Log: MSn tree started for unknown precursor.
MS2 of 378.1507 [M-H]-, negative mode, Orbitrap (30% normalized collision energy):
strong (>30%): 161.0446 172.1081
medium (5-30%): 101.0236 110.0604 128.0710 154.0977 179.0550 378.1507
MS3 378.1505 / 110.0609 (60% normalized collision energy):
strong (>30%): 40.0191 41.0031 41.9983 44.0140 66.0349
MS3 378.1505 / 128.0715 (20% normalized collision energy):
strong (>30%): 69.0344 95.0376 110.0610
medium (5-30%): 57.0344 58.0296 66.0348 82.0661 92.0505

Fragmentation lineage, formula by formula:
C14H24N3O9-, minus C8H16N2O8 gives C6H8NO-
C14H24N3O9-, minus C8H14N2O7 gives C6H10NO2-
- MolecularFormula: C14H25N3O9
- 2D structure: CC1OC(OC2C(O)C(O)C(O)C(O)C2O)C(N)CC1N=C(N)C(=O)O
- So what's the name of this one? Kasuminl
- Typical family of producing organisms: Streptomycetaceae
